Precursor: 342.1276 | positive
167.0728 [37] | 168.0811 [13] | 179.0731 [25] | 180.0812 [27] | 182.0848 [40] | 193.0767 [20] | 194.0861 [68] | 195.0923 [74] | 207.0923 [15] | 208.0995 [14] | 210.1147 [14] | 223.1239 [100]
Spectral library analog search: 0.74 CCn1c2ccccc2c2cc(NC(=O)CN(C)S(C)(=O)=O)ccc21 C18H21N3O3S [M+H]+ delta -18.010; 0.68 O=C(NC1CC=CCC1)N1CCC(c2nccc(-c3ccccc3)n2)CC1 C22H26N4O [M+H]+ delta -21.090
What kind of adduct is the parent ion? [M+H]+
Anyone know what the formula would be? C18H19N3O2S
Assign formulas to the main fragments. 223.1239 C15H15N2+; 207.0923 C14H11N2+; 195.0923 C13H11N2+; 193.0767 C13H9N2+; 182.0848 C12H10N2+; 180.0812 C13H10N+; 179.0731 C13H9N+; 167.0728 C12H9N+
Identify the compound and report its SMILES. CCn1c2ccccc2c2cc(NC(=O)CSCC(N)=O)ccc21
Compound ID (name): 2-({[(9-ethyl-9H-carbazol-3-yl)carbamoyl]methyl}sulfanyl)acetamide
Instrument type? Bruker timsTOF Pro 2
Energy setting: 60 eV
CCS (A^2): 260.0
